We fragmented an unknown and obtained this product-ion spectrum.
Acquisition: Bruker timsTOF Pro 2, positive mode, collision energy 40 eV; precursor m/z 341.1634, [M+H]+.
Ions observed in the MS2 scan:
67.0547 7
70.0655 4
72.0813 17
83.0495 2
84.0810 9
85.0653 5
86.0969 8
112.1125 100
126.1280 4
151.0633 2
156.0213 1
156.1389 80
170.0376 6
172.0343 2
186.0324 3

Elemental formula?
C17H25ClN2O3
Predicted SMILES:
COc1ccc(NC(=O)C(NC2CCOCC2)C(C)C)cc1Cl
Which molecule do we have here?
N-(3-chloro-4-methoxyphenyl)-3-methyl-2-[(oxan-4-yl)amino]butanamide
